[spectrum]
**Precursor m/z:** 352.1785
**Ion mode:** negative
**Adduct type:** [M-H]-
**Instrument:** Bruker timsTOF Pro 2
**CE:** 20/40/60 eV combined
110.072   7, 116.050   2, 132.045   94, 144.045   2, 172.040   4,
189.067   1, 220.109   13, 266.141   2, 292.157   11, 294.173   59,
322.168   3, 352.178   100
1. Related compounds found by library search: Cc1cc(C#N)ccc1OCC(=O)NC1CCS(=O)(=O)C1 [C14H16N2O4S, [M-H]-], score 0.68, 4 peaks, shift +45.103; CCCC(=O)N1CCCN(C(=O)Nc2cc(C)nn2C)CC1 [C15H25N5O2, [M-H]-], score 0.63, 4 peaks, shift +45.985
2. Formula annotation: C19H23N5O2
3. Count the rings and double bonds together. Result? 11
4. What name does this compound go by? 2-[4-(cyanomethyl)phenoxy]-N-[2-(propan-2-yl)-5H,6H,7H,8H-[1,2,4]triazolo[1,5-a]pyridin-8-yl]acetamide
5. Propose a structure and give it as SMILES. CC(C)c1nc2n(n1)CCCC2NC(=O)COc1ccc(CC#N)cc1
